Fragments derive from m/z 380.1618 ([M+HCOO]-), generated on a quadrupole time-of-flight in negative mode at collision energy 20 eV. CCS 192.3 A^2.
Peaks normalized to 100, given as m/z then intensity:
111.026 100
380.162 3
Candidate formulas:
C17H22FN3O3 (-2.8 ppm), C14H23F2N3O4 (-6.2 ppm), C14H26ClN3O4 (+7.2 ppm); 37 CHNOPSFCl formulas within 10 ppm
Which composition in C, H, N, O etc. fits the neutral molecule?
C17H22FN3O3
Main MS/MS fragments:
111.026 C6H4FO-
Substructures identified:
urea; benzene ring; aryl fluoride
What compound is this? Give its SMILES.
Cc1noc(C)c1CC(C)NC(=O)NCCOc1cccc(F)c1
